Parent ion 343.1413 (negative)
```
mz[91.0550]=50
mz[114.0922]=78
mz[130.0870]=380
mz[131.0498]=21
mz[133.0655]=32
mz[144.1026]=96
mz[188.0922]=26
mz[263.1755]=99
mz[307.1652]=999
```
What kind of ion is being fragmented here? [M+Cl]-
Determine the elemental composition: C16H24N2O4
Formula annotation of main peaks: 307.1652 C16H23N2O4-, 263.1755 C15H23N2O2-, 144.1026 C7H14NO2-, 133.0655 C9H9O-, 130.0870 C6H12NO2-, 114.0922 C6H12NO-, 91.0550 C7H7-
Which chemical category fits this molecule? Peptidomimetics / Hybrid peptides
Origin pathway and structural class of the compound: Amino acids and Peptides; Small peptides
Structure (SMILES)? CC(C)CC(NC(=O)C(O)C(N)Cc1ccccc1)C(=O)O
Chemical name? Bestatin
Exam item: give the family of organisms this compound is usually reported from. Streptomycetaceae
Instrument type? Orbitrap ID-X, MSn scans merged into one pseudo-MS2
Which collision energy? stepped or merged NCE 15/20/40/60
